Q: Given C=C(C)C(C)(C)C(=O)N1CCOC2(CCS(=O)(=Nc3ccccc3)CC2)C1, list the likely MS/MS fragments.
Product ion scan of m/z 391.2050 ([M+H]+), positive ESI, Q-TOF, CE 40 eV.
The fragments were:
Large: 92.0501 [C6H6N+]	200.0751
Medium: 83.0860 [C6H11+]	108.0453 [C6H6NO+]	113.0424	172.0435 [C7H10NO2S+]	284.1690	391.2074 [C21H31N2O3S+]
Small: 144.0120 [C5H6NO2S+]	172.0793 [C8H14NOS+]	174.0956	188.0750 [C8H14NO2S+]	216.0699 [C9H14NO3S+]	284.1323 [C14H22NO3S+]
